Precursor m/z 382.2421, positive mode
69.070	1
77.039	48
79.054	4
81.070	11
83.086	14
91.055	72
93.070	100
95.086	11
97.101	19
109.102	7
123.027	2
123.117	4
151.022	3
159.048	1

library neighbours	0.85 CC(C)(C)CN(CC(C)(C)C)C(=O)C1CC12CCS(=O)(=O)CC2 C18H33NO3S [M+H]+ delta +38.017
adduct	[M+H]+
formula	C21H35NO3S
fragments	109.102 C8H13+, 97.101 C7H13+, 95.086 C7H11+, 93.070 C7H9+, 91.055 C7H7+, 83.086 C6H11+, 81.070 C6H9+, 77.039 C6H5+
rdbe	5
smiles	O=C(NCC1(C2CCCCC2)CCCCC1)C1CC12CCS(=O)(=O)CC2
instrument	Bruker timsTOF Pro 2
collision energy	60 eV
ccs	195.9
